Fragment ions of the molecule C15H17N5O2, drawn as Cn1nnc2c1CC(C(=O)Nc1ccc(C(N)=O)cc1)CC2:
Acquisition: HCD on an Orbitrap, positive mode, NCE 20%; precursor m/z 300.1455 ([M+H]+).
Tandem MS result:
Tall (> 30 %): m/z 300.1456, 283.1190
Medium (5–30 %): m/z 255.1129, 108.0809
Short (≤ 5 %): m/z 120.0446
